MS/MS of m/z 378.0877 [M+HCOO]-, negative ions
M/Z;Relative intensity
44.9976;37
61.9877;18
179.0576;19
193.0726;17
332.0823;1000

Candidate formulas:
C14H15N5O3S (-0.2 ppm), C15H21Cl2NO3 (-1.1 ppm), C9H16ClN9OS (+2.4 ppm), C11H21F2NO4S2 (+4.5 ppm); 35 CHNOPSFCl formulas within 5 ppm
Formula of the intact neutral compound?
C14H15N5O3S
Exercise: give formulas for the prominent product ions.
332.0823 C14H14N5O3S-
Functional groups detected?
amide; thiophene; imidazole; pyrimidine
Write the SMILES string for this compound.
Cn1c(=O)c2c(ncn2CC(=O)NCc2ccsc2)n(C)c1=O
Instrument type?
Orbitrap ID-X
Energy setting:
NCE 15%
